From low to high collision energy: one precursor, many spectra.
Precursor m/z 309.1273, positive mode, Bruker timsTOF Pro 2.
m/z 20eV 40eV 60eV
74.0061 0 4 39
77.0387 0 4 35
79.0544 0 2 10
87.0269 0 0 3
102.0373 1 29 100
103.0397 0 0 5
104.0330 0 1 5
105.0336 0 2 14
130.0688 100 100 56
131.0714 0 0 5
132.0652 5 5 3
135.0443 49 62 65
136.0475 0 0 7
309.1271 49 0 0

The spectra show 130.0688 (C6H12NS+) as the strongest signal at low energy, with 102.0373 (C4H8NS+) taking its place at high energy.
Q: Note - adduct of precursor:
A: [M+H]+
Q: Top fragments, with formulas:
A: 135.0443 C8H7O2+, 130.0688 C6H12NS+, 105.0336 C7H5O+, 102.0373 C4H8NS+, 79.0544 C6H7+, 77.0387 C6H5+, 74.0061 C2H4NS+
Q: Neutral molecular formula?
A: C15H20N2O3S
Q: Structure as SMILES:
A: CC(C(=O)NCc1ccc2c(c1)OCO2)N1CCSCC1
Q: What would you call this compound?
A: N-[(1,3-dioxaindan-5-yl)methyl]-2-(thiomorpholin-4-yl)propanamide
